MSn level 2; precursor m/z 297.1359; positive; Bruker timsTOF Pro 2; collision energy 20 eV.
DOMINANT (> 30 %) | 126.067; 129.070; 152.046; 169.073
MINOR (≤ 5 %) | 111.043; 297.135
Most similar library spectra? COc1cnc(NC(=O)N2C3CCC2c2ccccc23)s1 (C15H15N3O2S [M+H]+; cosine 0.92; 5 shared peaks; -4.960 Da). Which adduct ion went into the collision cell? [M+H]+. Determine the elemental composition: C16H16N4O2. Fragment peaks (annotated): 169.073 C6H9N4O2+; 152.046 C6H6N3O2+; 129.070 C10H9+; 126.067 C5H8N3O+. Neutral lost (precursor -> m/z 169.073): C10H8. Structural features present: methoxy; urea; benzene ring; pyrrolidine. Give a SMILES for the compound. COc1ccc(NC(=O)N2C3CCC2c2ccccc23)nn1. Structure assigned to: N-(6-methoxypyridazin-3-yl)-11-azatricyclo[6.2.1.0,2,7]undeca-2,4,6-triene-11-carboxamide.
